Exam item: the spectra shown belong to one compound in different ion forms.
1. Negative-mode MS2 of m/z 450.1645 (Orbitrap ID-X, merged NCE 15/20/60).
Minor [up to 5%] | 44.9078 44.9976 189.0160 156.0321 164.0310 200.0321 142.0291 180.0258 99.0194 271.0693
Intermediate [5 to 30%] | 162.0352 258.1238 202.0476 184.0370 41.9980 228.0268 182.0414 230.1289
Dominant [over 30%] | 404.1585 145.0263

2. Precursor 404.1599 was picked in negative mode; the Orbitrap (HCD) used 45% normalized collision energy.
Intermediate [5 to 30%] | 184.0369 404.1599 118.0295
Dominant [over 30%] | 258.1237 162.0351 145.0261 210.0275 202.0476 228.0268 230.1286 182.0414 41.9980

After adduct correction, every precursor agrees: 405.1663 from 450.1645 as [M+HCOO]-; 405.1672 from 404.1599 as [M-H]-.
Formula: C21H22F3N3O2. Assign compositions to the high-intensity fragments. from the [M-H]- precursor, 258.1237 C14H16N3O2-; 230.1286 C13H16N3O-; 184.0369 C9H5F3N-; 145.0261 C7H4F3-; 41.9980 CNO-. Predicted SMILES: O=C(CNC(=O)c1cccc(C(F)(F)F)c1)NC1CCN(Cc2ccccc2)C1.
